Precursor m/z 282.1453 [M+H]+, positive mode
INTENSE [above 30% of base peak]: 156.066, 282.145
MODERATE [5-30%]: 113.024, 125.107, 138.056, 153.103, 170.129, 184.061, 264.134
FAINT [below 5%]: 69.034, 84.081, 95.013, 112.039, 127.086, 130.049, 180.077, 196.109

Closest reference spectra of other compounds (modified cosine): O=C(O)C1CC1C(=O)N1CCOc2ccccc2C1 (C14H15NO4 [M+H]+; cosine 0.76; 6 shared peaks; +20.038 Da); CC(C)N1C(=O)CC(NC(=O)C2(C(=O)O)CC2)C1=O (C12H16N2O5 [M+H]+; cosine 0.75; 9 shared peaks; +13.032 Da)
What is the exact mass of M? 281.1376
Possible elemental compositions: C13H25ClFNS (0.0 ppm), C13H19N3O4 (+1.7 ppm), C11H24NO5P (-4.2 ppm), C11H24FN3S2 (-5.5 ppm), C13H19F4NO (-8.0 ppm); 16 CHNOPSFCl formulas within 10 ppm
Provide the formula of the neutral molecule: C13H19N3O4
Annotate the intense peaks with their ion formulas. 264.134 C13H18N3O3+; 170.129 C8H16N3O+; 156.066 C7H10NO3+; 153.103 C8H13N2O+; 138.056 C7H8NO2+; 125.107 C7H13N2+; 113.024 C5H5O3+
Equivalents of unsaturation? 6
Functional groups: carboxylic acid; amide
Resolved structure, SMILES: o1nc(C(C)(C)C)nc1C(C)NC(=O)C1(C(=O)O)CC1
Instrument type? Bruker timsTOF Pro 2
CE: 20 eV
Collision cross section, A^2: 165.9
